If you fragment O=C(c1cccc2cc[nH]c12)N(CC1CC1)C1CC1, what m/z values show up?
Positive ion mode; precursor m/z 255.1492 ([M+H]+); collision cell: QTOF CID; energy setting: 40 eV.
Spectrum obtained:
(89.0389,7%), (116.0502,100%), (130.0655,5%), (144.0453,68%), (156.0812,4%).
CCS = 157.4
